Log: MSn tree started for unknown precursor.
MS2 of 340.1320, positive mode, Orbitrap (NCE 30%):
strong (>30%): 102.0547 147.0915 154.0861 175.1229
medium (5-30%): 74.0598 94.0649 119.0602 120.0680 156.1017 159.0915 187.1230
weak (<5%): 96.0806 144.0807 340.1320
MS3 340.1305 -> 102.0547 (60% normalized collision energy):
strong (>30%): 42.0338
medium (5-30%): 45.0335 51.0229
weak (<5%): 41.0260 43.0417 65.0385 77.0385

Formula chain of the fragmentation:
C15H22N3O4S+ -(C11H14N2O2S)-> C4H8NO2+
1. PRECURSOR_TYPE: [M+H]+
2. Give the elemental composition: C15H21N3O4S
3. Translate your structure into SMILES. COC(=O)CN1CCC(N2c3ccccc3N(C)S2(=O)=O)CC1
